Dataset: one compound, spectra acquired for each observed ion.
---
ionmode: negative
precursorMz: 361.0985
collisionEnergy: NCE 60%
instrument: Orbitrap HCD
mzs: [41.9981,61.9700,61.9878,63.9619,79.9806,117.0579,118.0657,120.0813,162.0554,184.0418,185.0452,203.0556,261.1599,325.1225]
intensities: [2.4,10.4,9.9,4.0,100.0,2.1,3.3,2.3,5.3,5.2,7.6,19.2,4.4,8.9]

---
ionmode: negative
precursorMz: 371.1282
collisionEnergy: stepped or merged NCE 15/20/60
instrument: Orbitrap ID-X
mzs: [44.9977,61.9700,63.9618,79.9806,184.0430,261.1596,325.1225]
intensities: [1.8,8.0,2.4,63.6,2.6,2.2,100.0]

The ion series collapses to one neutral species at 326.1291 from 361.0985 as [M+Cl]-, 326.1300 from 371.1282 as [M+HCOO]-.
Formula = C15H22N2O4S
Fragments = from the [M+HCOO]- precursor, 325.1225 C15H21N2O4S-, 79.9806 H2NO2S-, 61.9700 NOS-
Smiles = Cc1cc(C(=O)NC2CCCOCC2)cc(S(N)(=O)=O)c1C
